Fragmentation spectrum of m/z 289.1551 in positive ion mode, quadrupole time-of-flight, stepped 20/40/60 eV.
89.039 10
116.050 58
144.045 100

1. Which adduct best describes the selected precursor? [M+H]+
2. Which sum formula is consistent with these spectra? C16H20N2O3
3. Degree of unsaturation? 8
4. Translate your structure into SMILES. CCC(C)C(NC(=O)c1ccc2[nH]ccc2c1)C(=O)OC
5. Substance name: methyl 2-[(1H-indol-5-yl)formamido]-3-methylpentanoate
